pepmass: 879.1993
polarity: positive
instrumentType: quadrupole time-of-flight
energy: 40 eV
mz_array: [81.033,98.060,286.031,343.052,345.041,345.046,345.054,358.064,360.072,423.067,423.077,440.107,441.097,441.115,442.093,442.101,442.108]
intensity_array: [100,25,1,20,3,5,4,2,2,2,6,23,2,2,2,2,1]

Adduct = [2M+H]+
Formula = C19H22ClN3O5S
Smiles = O=C(CNC(=O)c1cc(S(=O)(=O)N2CCCCC2)ccc1Cl)NCc1ccco1
